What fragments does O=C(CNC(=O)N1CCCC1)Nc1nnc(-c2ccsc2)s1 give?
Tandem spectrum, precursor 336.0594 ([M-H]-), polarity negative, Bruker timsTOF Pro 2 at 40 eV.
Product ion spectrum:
124.0155 | 1000 / 181.9857 | 718 = C6H4N3S2- / 195.0890 | 210 / 264.9855 | 569 = C9H5N4O2S2-
CCS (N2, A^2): 184.8
